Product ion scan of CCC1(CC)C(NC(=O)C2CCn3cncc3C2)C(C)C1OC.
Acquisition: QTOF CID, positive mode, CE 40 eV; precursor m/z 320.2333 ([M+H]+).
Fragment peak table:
[320.2337/622,288.2066/113,248.1763/633,206.1294/999,166.0982/300,149.0715/381,140.1442/77,123.1170/80,121.0764/762,104.0497/50,94.0654/63,81.0703/150]
